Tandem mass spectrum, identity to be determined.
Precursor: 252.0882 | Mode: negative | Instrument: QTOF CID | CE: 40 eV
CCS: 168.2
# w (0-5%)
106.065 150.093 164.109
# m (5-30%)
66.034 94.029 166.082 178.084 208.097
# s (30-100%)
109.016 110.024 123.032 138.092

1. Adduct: [M-H]-
2. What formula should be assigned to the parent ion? C12H14NO5-
3. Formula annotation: C12H15NO5
4. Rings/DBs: 6
5. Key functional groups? carboxylic acid; amide; furan
6. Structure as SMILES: O=C(O)c1ccc(C(=O)NCC2CCCOC2)o1
